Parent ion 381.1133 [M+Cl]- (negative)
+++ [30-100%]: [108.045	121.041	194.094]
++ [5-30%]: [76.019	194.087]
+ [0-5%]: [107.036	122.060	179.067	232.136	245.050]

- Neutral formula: C17H19FN4O3
- Product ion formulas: 108.045 C6H6NO-; 76.019 C5H2N-
- Functional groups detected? amide, methoxy, urea, benzene ring, pyridine, aryl fluoride
- Please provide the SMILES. COc1ccc(CNC(=O)CNC(=O)NCc2ccc(F)cc2)cn1
- Instrument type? Bruker timsTOF Pro 2
- CE: 60 eV
- CCS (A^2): 188.8
